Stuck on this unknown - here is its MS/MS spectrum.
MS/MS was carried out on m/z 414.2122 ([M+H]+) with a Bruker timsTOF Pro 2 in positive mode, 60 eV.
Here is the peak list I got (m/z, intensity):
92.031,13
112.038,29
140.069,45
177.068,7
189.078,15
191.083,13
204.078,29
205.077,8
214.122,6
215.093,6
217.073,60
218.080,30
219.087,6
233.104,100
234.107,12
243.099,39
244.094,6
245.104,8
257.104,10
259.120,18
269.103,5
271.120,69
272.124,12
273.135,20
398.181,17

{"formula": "C19H26F3N5O2", "name": "2-(3-{[ethyl(2,2,2-trifluoroethyl)amino]methyl}pyrrolidin-1-yl)-6,7-dimethoxyquinazolin-4-amine", "smiles": "CCN(CC1CCN(c2nc(N)c3cc(OC)c(OC)cc3n2)C1)CC(F)(F)F"}
